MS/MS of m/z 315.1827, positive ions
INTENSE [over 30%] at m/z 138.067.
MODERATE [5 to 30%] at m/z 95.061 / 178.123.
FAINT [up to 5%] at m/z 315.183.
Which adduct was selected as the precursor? [M+H]+
Anyone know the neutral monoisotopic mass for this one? 314.1743
Possible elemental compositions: C12H25F3N4S (+0.7 ppm), C17H22N4O2 (+3.7 ppm), C12H20F2N8 (-7.9 ppm); 26 CHNOPSFCl formulas within 10 ppm
Molecular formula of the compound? C17H22N4O2
Substructure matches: urea; benzene ring; morpholine; imidazole
Structure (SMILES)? Cn1ccnc1CNC(=O)N1CCOC(Cc2ccccc2)C1
Which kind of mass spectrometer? Bruker timsTOF Pro 2
Collision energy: 20 eV
CCS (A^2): 177.7
